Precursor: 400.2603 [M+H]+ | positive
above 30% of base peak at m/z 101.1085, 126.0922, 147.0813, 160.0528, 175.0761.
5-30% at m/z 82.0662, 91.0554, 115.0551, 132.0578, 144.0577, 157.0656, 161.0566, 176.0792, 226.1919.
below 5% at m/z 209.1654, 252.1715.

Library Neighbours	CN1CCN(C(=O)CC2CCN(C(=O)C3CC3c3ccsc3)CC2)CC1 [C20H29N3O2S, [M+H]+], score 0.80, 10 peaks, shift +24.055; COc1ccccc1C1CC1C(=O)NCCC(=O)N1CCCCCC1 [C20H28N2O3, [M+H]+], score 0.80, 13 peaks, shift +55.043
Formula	C23H33N3O3
Precursor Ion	C23H34N3O3+
Rdbe	9
Smiles	COc1ccccc1C1CC1C(=O)N1CCC(CC(=O)N2CCN(C)CC2)CC1
Instrument	Bruker timsTOF Pro 2
Collision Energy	40 eV
Ccs	192.2
